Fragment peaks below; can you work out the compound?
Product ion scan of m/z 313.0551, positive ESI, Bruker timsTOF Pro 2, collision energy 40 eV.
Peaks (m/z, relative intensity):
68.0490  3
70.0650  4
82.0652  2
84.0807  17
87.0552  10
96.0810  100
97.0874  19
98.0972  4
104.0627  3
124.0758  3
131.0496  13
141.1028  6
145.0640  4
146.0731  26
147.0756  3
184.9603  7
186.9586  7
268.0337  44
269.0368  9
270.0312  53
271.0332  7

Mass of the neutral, [M+H]+ basis: 313.0551 - 1.0073 = 312.0478 Da
Elemental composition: C13H17BrN2O2, +1.5 ppm, RDBE 6.
Key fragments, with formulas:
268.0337 C12H15BrNO+, loss of formamide (or NH3 + CO) (CH3NO)
146.0731 C10H10O+, loss of C3H8BrN2O
131.0496 C9H7O+, loss of C4H11BrN2O
96.0810 C6H10N+, loss of C7H8BrNO2
84.0807 C5H10N+, loss of C8H8BrNO2; tetrahydropyridinium (piperidine type)
This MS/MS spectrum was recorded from NC(=O)CN1CCC(Oc2cccc(Br)c2)CC1, which has the formula C13H17BrN2O2.
